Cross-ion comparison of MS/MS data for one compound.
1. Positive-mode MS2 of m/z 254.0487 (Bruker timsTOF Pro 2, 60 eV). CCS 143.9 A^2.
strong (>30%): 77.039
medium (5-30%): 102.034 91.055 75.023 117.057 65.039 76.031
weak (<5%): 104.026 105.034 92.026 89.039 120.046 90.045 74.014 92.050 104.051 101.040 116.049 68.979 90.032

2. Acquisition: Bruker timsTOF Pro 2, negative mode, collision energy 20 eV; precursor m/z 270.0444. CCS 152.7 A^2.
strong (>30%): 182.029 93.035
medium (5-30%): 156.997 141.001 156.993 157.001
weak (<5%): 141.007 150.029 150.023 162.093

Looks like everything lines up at 271.0520 from 254.0487 as [M+H-H2O]+, 271.0517 from 270.0444 as [M-H]- neutral.
Give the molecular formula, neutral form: C11H13NO5S
MS2 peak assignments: from the [M-H]- precursor, 182.029 C8H8NO2S-, 156.997 C6H5O3S-, 150.023 C4H8NO3S-, 141.001 C6H5O2S-, 93.035 C6H5O-
Propose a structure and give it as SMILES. OC(=O)c1ccccc1S(=O)(=O)N1CCOCC1
Q: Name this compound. 2-(morpholine-4-sulfonyl)benzoic acid
